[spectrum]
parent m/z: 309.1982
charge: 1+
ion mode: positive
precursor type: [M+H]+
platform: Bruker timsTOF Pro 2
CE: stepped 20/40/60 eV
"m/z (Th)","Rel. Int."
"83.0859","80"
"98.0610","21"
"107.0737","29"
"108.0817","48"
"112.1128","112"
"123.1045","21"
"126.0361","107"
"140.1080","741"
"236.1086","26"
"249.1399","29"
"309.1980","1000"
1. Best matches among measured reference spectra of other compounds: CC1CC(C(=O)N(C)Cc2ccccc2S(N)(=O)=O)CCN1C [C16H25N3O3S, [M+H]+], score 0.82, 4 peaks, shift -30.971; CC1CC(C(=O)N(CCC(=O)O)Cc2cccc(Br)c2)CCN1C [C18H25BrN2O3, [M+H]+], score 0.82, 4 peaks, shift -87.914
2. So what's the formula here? C17H25FN2O2
3. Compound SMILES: CC(C)Oc1ccc(NC(=O)C2CCN(C)C(C)C2)c(F)c1
